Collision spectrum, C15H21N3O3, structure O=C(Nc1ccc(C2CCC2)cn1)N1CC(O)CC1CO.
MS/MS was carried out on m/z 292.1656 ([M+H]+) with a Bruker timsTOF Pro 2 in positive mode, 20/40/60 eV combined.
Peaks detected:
(77.039 4)
(78.034 7)
(80.050 3)
(82.065 8)
(100.076 14)
(104.050 31)
(118.087 78)
(121.077 13)
(147.056 100)
(149.108 11)
(175.087 98)
(292.166 53)
Ion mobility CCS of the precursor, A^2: 171.1
